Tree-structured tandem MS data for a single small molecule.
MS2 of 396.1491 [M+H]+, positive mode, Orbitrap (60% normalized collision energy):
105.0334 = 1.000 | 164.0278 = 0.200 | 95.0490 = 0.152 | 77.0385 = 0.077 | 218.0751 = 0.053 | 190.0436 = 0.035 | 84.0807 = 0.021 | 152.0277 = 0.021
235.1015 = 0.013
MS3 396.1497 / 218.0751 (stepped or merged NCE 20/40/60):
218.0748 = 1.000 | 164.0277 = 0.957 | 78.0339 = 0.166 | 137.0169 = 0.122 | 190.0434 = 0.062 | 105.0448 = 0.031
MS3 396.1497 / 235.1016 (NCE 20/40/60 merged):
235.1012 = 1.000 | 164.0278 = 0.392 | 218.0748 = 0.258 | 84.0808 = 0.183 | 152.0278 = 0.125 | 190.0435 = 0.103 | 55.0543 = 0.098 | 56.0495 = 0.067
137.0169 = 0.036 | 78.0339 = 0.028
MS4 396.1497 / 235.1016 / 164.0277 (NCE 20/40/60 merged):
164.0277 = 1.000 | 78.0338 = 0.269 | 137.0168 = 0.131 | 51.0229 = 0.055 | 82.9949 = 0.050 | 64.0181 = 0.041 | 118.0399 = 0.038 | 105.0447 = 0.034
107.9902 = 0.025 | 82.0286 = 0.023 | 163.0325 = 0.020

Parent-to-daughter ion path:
C20H22N5O2S+, minus C9H10N2O2 gives C11H12N3S+
C20H22N5O2S+, minus C9H7NO2 gives C11H15N4S+, minus C4H9N gives C7H6N3S+
1. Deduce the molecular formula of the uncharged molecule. C20H21N5O2S
2. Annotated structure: O=C(CNC(=O)c1ccccc1)NC1CCN(c2nc3cccnc3s2)CC1
